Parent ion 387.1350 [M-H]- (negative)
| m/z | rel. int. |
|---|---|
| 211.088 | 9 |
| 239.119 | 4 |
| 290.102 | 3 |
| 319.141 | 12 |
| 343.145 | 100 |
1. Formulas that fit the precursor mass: C23H20N2O4 (-0.1 ppm), C20H27ClF2OS (-4.2 ppm), C13H21FN8O3S (-4.8 ppm); 67 CHNOPSFCl formulas within 5 ppm
2. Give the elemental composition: C23H20N2O4
3. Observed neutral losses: CO2 (carbon dioxide) to 343.145
4. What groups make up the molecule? carboxylic acid, amide, benzene ring
5. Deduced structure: O=C(Nc1cccc(NC(=O)CCc2ccccc2)c1)c1ccccc1C(=O)O
6. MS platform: Orbitrap ID-X
7. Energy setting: NCE 30%
